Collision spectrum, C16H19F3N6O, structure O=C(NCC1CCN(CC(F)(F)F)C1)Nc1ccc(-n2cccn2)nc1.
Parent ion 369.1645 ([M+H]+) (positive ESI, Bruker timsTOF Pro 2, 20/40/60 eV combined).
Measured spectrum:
- Tall, above 30% of base peak: 187.0627 [C9H7N4O+]
- Medium, 5-30%: 117.0579 119.0250 [C6H3N2O+] 166.0847 [C7H11F3N+] 183.1110 [C7H14F3N2+]
- Short, below 5%: 133.0411 [C7H5N2O+] 158.0483 159.0587 160.0520 [C8H6N3O+]
